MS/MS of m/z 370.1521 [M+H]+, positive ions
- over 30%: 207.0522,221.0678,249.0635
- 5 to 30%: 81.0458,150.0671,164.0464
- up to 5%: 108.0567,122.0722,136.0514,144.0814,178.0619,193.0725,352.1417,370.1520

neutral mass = 369.1437
candidate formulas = C15H28FNO4S2 (+1.2 ppm), C14H27NO8S (-2.5 ppm), C18H19N5O4 (+3.0 ppm), C8H20F5N9S (-9.3 ppm); 75 CHNOPSFCl formulas within 10 ppm
formula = C18H19N5O4
precursor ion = C18H20N5O4+
smiles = Cc1cccc(C)c1NC(=O)CCc1nc2c(=O)[nH]c(=O)n(C)c2nc1O
instrument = Bruker timsTOF Pro 2
collision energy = 20/40/60 eV combined
ccs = 189.1
